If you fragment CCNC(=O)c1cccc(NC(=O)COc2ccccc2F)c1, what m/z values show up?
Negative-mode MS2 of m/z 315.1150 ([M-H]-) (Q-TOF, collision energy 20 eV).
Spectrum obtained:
111.026 [80]
118.030 [3]
148.041 [24]
164.072 [16]
168.082 [9]
178.066 [4]
204.068 [4]
224.072 [28]
239.119 [23]
257.110 [100]
265.097 [3]
267.115 [82]
295.110 [61]
315.116 [18]
CCS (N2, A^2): 179.8
